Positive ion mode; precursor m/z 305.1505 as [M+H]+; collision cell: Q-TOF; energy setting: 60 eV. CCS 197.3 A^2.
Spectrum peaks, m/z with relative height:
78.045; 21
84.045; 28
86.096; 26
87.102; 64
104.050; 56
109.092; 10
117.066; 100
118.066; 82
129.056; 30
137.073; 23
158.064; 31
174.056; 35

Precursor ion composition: C16H21N2O4+. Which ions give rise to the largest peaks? 174.056 C10H8NO2+, 137.073 C7H9N2O+, 118.066 C8H8N+, 104.050 C7H6N+, 86.096 C5H12N+, 84.045 C4H6NO+, 78.045 C6H6+. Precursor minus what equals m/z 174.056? C6H13NO2. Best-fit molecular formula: C16H20N2O4. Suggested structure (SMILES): CC(C)CN1CC(C(=O)Nc2cccc(C(=O)O)c2)CC1=O.
